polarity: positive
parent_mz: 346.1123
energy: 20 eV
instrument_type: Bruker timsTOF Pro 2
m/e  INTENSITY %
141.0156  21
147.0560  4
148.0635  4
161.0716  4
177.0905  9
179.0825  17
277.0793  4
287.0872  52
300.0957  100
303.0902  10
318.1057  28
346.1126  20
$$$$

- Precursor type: [M+H]+
- The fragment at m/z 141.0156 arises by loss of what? C9H11N5O
- From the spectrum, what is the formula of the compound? C16H13F2N5O2
- In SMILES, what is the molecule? COc1ccc(NC(=O)c2cc(F)cc(F)c2)cc1-n1nnnc1C
